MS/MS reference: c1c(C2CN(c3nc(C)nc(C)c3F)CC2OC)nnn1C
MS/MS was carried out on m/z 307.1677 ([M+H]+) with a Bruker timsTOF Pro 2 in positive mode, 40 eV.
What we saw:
# S [above 30% of base peak]
154.078, 194.109
# M [5-30%]
126.059, 142.077, 166.078, 178.079, 179.088, 183.081, 186.090, 187.098, 191.073, 201.114, 206.103, 213.114, 227.130, 233.120
Collision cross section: 172.1
